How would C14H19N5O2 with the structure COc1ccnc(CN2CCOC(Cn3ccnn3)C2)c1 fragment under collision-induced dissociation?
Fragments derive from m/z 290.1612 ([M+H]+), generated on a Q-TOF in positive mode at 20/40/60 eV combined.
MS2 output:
80.050 0.07 = C5H6N+, 92.050 0.05 = C6H6N+, 93.058 0.06 = C6H7N+, 94.065 0.05 = C6H8N+, 110.061 0.07 = C6H8NO+, 122.061 0.30 = C7H8NO+, 123.068 0.51 = C5H7N4+, 136.076 0.08 = C8H10NO+, 148.075 0.07 = C9H10NO+, 149.073 0.04, 150.090 0.05 = C9H12NO+, 165.103 0.15 = C9H13N2O+, 177.103 0.04 = C10H13N2O+, 219.113 0.06 = C12H15N2O2+, 221.129 0.09 = C12H17N2O2+, 290.162 1.00 = C14H20N5O2+
CCS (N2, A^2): 161.3
